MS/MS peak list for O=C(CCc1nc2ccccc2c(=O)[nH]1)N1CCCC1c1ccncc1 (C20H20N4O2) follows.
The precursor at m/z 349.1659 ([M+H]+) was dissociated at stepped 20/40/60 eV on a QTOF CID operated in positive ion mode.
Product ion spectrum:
80.049=7 <C5H6N+>;130.066=15 <C9H8N+>;132.045=10 <C8H6NO+>
149.108=55 <C9H13N2+>;155.061=7 <C10H7N2+>;173.072=86 <C10H9N2O+>
201.067=100 <C11H9N2O2+>;349.166=45 <C20H21N4O2+>
CCS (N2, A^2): 178.6
